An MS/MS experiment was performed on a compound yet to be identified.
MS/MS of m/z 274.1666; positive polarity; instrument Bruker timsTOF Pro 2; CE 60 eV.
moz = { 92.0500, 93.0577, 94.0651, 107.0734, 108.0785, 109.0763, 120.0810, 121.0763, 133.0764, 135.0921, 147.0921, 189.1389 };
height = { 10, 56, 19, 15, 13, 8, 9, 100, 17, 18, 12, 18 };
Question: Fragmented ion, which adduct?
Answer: [M+H]+
Question: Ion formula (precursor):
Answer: C14H20N5O+
Question: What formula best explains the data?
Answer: C14H19N5O
Question: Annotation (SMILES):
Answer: Cc1cc(N2CCCC(O)(Cn3ccnn3)C2)ccn1
